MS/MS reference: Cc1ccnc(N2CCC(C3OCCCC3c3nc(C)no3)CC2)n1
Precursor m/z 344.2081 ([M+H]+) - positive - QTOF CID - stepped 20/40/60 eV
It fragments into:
93.0455/51
110.0720/28
122.0721/401
136.0877/73
148.0875/35
174.1035/51
188.1193/56
344.2095/999
CCS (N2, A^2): 186.2
